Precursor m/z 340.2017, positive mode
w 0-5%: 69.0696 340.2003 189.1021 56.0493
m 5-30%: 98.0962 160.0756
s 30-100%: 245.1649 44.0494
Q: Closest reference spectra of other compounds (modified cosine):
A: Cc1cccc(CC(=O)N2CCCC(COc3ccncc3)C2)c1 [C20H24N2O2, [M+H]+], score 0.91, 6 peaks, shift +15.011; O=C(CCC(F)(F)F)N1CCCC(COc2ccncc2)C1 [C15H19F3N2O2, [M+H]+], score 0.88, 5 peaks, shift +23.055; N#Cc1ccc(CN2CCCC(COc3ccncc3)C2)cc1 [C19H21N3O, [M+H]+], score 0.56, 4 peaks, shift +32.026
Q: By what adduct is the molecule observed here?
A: [M+H]+
Q: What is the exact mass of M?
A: 339.1947
Q: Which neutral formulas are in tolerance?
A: C20H25N3O2 (-0.7 ppm), C12H29N5O4S (+1.2 ppm), C15H26ClN7 (+1.8 ppm); 13 CHNOPSFCl formulas within 5 ppm
Q: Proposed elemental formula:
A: C20H25N3O2
Q: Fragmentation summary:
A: 245.1649 C15H21N2O+; 189.1021 C11H13N2O+; 160.0756 C10H10NO+; 98.0962 C6H12N+; 69.0696 C5H9+; 44.0494 C2H6N+
Q: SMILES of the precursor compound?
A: Cc1cc(C)cc(NC(=O)N2CCCC(COc3ccncc3)C2)c1
Q: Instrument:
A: Orbitrap ID-X
Q: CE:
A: merged NCE 15/20/60
